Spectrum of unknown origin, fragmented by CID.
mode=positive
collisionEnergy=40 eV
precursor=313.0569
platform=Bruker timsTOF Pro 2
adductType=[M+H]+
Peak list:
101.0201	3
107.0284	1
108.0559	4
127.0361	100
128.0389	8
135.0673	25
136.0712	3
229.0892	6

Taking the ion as [M+H]+, the neutral mass is 313.0569 - 1.0073 = 312.0496 Da.
Elemental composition C12H10F2N4O2S (+1.2 ppm, RDBE 9), picked from 80 formulas within 10 ppm.
Candidate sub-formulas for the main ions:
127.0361 C7H5F2+, loss of C5H6N4O2S
108.0559 C5H6N3+, loss of C7H5F2NO2S
Matched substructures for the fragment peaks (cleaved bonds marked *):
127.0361 *Cc1ccc(F)cc1F
108.0559 *c1[nH]nc(C)c1C#N
What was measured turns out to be Cc1n[nH]c(NS(=O)(=O)Cc2ccc(F)cc2F)c1C#N, i.e. C12H10F2N4O2S.
